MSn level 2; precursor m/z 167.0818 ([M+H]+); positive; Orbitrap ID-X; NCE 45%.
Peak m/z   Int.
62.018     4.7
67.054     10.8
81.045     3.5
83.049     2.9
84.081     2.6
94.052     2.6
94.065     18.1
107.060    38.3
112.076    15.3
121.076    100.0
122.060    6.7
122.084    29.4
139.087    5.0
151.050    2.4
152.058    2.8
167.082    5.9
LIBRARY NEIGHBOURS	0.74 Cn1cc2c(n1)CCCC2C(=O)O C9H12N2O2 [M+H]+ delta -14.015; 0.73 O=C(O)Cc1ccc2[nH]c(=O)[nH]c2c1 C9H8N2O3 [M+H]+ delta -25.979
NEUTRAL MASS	166.0742
CANDIDATE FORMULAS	C8H10N2O2 (+1.8 ppm)
FORMULA	C8H10N2O2
PRECURSOR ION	C8H11N2O2+
FRAGMENTS	139.087 C7H11N2O+, 122.084 C7H10N2+, 121.076 C7H9N2+, 107.060 C6H7N2+, 81.045 C4H5N2+
SMILES	CC(C)(C(=O)O)c1cncnc1
NAME	2-methyl-2-(pyrimidin-5-yl)propanoic acid
